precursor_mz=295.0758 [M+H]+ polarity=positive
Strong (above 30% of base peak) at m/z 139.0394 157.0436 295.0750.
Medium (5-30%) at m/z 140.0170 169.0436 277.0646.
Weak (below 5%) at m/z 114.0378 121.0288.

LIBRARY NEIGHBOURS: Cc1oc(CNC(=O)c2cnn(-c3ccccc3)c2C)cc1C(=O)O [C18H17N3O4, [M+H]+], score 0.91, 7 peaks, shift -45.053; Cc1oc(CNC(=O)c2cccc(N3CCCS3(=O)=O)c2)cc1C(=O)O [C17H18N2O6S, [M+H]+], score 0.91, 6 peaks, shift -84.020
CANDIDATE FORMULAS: C13H20ClFS2 (+2.1 ppm), C13H14N2O4S (+3.7 ppm), C9H18F3O3PS (+6.4 ppm); 58 CHNOPSFCl formulas within 10 ppm
FORMULA: C13H14N2O4S
FRAGMENTS: 277.0646 C13H13N2O3S+; 169.0436 C7H9N2OS+; 157.0436 C6H9N2OS+; 140.0170 C6H6NOS+; 139.0394 C7H7O3+; 121.0288 C7H5O2+
NEUTRAL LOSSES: H2O (water) to 277.0646
NAME: 5-{[(2,4-dimethyl-1,3-thiazol-5-yl)formamido]methyl}-2-methylfuran-3-carboxylic acid
SMILES: Cc1nc(C)c(C(=O)NCc2cc(C(=O)O)c(C)o2)s1
INSTRUMENT: Bruker timsTOF Pro 2
COLLISION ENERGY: 20 eV
